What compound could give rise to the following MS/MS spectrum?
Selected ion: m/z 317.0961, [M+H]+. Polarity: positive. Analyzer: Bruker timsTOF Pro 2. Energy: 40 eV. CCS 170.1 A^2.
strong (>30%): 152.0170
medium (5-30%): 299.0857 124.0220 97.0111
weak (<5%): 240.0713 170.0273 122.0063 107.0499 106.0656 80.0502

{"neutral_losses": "H2O (water) to 299.0857", "formula": "C16H16N2O3S", "smiles": "O=C(O)CCc1ccc(NC(=O)c2csc(C3CC3)n2)cc1"}
